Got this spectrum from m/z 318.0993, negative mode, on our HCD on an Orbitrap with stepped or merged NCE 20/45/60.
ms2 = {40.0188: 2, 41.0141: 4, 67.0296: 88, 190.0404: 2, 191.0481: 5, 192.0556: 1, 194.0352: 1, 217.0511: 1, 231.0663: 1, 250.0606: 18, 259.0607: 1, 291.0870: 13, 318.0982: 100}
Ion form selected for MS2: [M-H]-. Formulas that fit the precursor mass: C9H17N7O4S (+1.0 ppm), C17H13N5O2 (-1.1 ppm), C11H18ClF4N3O (-2.7 ppm), C16H17NO6 (+3.1 ppm); 28 CHNOPSFCl formulas within 5 ppm. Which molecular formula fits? C17H13N5O2. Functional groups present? ester; methoxy; benzene ring; pyridine; indole; pyrimidine. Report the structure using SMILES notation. COC(=O)c1cc2c([nH]c3ccccc32)c(-c2ccnc(N)n2)n1.
